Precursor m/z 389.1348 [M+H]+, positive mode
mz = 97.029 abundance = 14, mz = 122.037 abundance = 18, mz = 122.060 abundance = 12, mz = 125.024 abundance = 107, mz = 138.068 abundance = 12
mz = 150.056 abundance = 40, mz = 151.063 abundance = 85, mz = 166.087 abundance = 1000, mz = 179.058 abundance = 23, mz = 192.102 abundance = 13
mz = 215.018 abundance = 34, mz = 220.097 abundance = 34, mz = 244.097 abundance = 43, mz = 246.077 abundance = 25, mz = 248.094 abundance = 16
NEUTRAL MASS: 388.1271
FORMULA: C19H20N2O7
GROUPS: carboxylic acid; amide; lactam; methoxy; benzene ring; furan
SMILES: COc1ccc(N2CC(C(=O)NCc3ccc(C(=O)O)o3)CC2=O)cc1OC
NAME: 5-({[1-(3,4-dimethoxyphenyl)-5-oxopyrrolidin-3-yl]formamido}methyl)furan-2-carboxylic acid
INSTRUMENT: Bruker timsTOF Pro 2
COLLISION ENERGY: 40 eV
CCS: 188.5
